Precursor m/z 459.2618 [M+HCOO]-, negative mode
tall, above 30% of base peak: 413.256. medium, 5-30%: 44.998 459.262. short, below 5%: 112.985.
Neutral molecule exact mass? 414.2631. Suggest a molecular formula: C23H34N4O3. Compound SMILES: C1(C(=O)NCc2ccc(NC(C)=O)nc2)CCC(NC(=O)CC2CCCCC2)CC1. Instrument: Orbitrap ID-X. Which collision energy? NCE 15.
